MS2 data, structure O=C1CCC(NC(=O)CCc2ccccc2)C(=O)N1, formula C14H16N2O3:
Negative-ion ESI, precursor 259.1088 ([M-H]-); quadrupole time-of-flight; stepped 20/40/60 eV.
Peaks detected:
82.029   3 / 109.041   31 / 127.052   100 / 259.110   2
